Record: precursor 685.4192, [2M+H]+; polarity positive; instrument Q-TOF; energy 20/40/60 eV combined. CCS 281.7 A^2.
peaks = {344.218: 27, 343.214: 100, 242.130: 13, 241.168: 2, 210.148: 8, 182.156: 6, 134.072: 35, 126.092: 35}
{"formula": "C19H26N4O2", "precursor_ion": "C38H53N8O4+", "fragments": "343.214 C19H27N4O2+, 134.072 C7H8N3+, 126.092 C7H12NO+", "groups": "amide, benzene ring, pyrazole", "smiles": "CC(C)(C)C(=O)NC1CCC(C(=O)Nc2ccc3c[nH]nc3c2)CC1", "name": "4-(2,2-dimethylpropanamido)-N-(2H-indazol-6-yl)cyclohexane-1-carboxamide"}
